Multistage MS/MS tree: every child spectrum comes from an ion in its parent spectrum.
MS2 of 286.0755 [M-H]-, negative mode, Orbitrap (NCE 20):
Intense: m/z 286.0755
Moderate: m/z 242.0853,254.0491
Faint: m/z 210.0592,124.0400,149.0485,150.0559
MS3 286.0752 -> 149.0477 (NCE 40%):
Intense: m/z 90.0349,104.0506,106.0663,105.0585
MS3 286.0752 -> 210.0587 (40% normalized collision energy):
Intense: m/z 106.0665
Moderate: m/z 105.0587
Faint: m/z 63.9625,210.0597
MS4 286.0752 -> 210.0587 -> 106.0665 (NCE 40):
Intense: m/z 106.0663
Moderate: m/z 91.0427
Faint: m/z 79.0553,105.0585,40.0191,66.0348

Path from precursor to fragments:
C12H16NO5S- -(C4H9O3S)-> C8H7NO2-
C12H16NO5S- -(C2H4O3)-> C10H12NO2S- -(C3H4O2S)-> C7H8N-
MolecularFormula:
C12H17NO5S
Give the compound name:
4-(2-methoxypropanesulfonamido)-2-methylbenzoic acid
Deduced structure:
COC(C)CS(=O)(=O)Nc1ccc(C(=O)O)c(C)c1
